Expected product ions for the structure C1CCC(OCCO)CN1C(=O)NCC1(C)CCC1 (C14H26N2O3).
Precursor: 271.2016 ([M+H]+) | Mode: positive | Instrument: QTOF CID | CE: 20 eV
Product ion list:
<pre>
1) 271.202, 1.00
2) 146.118, 0.90
3) 84.081, 0.87
4) 172.098, 0.39
5) 209.165, 0.23
6) 128.071, 0.20
7) 110.061, 0.15
8) 100.113, 0.02
</pre>
Ion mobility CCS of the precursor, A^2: 164.4
